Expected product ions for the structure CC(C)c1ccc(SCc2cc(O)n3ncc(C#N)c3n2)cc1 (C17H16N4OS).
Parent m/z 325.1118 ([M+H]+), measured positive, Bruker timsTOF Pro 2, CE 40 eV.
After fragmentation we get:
(68.0132, 0.047),(92.0373, 0.059),(106.0401, 0.100) = C5H4N3+,(107.0482, 0.619),(119.0481, 0.419),(123.0265, 0.215) = C7H7S+,(133.0510, 0.120) = C6H5N4+,(137.0419, 0.157) = C8H9S+,(145.0514, 0.552) = C7H5N4+,(146.0591, 0.678),(147.0260, 0.062) = C9H7S+,(165.0739, 0.063) = C10H13S+,(174.0543, 1.000) = C8H6N4O+,(177.0234, 0.195) = C7H5N4S+,(222.0897, 0.051),(241.0551, 0.067)
CCS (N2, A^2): 176.9
